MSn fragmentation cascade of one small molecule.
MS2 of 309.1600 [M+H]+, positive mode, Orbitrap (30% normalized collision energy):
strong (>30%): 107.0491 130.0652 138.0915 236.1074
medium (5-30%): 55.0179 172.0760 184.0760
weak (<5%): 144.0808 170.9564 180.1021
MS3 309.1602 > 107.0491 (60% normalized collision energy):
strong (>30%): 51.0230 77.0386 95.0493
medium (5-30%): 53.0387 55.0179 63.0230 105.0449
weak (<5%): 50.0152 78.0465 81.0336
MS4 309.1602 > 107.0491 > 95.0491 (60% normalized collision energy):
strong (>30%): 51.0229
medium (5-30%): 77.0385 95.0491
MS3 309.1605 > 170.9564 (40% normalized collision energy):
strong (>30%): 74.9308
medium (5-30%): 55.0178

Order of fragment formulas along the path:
C19H21N2O2+ -(C12H14N2O)-> C7H7O+ -(C)-> C6H7O+
{"formula": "C19H20N2O2", "smiles": "CN(Cc1cccc(O)c1)C(=O)CCc1c[nH]c2ccccc12"}
